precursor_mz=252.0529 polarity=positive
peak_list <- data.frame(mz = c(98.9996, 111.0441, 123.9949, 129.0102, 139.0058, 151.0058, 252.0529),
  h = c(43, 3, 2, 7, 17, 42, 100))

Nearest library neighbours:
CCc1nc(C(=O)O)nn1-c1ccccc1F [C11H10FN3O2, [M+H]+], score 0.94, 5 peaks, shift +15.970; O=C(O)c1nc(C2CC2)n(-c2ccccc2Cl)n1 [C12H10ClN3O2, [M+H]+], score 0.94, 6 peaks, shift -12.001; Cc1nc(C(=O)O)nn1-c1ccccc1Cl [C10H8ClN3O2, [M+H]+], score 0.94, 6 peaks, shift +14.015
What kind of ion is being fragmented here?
[M+H]+
Give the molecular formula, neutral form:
C11H10ClN3O2
Deduced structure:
c1(Cl)ccccc1-n1nc(C(=O)O)nc1CC
Name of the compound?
1-(2-chlorophenyl)-5-ethyl-1H-1,2,4-triazole-3-carboxylic acid
Instrument:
Orbitrap ID-X
Energy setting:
stepped or merged NCE 20/45/60
